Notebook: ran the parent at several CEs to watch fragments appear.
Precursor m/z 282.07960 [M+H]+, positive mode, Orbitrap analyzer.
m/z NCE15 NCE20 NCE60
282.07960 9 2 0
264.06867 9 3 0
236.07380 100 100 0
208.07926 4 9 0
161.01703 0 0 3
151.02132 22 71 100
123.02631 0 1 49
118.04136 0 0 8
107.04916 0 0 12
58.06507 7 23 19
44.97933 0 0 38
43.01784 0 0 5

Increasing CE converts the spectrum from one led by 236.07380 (C12H14NO2S+) to one led by 151.02132 (C8H7OS+).
Peak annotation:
236.07380 C12H14NO2S+; 151.02132 C8H7OS+; 123.02631 C7H7S+; 107.04916 C7H7O+; 58.06507 C3H8N+; 44.97933 CHS+
Molecular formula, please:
C13H15NO4S
In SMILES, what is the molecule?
CC(C)(NC(=O)C1CSc2ccccc2O1)C(=O)O
